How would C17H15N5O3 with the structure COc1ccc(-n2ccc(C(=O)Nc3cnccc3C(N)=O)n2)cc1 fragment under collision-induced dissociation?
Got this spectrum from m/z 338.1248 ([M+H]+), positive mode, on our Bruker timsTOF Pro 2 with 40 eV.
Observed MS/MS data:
strong (>30%): 120.0564 [C6H6N3+] 175.0874 [C10H11N2O+] 201.0667 [C11H9N2O2+]
medium (5-30%): 78.0348 [C5H4N+] 121.0404 [C6H5N2O+] 132.0688 [C8H8N2+] 139.0511 142.0531 [C9H6N2+] 158.0483 160.0639 164.0462 [C7H6N3O2+] 321.0991 [C17H13N4O3+]
Collision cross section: 186.8
